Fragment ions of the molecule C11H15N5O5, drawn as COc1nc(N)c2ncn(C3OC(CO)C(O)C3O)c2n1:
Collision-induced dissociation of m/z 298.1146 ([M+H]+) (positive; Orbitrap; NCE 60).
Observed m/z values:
57.033 (3, C3H5O+), 110.035 (3), 123.066 (9, C5H7N4+), 134.046 (6, C5H4N5+), 135.030 (5, C5H3N4O+), 149.046 (23, C6H5N4O+), 166.072 (100, C6H8N5O+), 167.056 (9)
